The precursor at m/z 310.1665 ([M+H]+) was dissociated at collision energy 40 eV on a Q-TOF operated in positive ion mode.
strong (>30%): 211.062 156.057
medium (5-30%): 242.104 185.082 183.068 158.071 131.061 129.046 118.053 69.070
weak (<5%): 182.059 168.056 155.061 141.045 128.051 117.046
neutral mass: 309.1590
precursor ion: C17H20N5O+
fragments: 242.104 C12H12N5O+; 211.062 C11H7N4O+; 185.082 C10H9N4+; 183.068 C10H7N4+; 158.071 C9H8N3+; 156.057 C9H6N3+; 69.070 C5H9+
formula: C17H19N5O
rdbe: 11
groups: amide; aniline nitrogen; nitrile; benzene ring; pyrazole
smiles: C1CC1C(C)N(C)C(=O)c1ccc(-n2ncc(C#N)c2N)cc1
